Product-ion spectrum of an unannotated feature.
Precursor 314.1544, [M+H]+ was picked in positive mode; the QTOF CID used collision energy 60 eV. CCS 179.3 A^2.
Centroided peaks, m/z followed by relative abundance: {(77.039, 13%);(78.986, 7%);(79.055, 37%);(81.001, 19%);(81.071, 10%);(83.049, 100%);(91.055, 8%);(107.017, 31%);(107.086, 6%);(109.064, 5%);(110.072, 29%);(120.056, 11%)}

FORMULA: C14H23N3O3S
GROUPS: amide; pyrazole
SMILES: C1(CCC(=O)Nc2ccn(CCS(C)(=O)=O)n2)CCCC1
